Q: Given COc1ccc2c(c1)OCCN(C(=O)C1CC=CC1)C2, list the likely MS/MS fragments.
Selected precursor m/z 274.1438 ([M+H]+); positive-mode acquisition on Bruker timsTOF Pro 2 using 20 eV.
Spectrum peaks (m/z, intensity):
138.0922:100[C8H12NO+] 180.1026:74[C10H14NO2+] 274.1441:44[C16H20NO3+] 137.0606:14[C8H9O2+] 163.0762:13[C10H11O2+] 67.0547:6[C5H7+] 95.0497:6[C6H7O+] 206.0820:4[C11H12NO3+]
